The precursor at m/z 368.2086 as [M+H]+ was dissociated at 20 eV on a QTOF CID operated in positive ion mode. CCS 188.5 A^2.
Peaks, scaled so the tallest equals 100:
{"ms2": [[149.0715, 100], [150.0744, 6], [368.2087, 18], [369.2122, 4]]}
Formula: C20H25N5O2
Fragments: 149.0715 C8H9N2O+
Smiles: Cc1ccnc(NC(=O)C2CCN(C(=O)c3ccc(N(C)C)nc3)CC2)c1
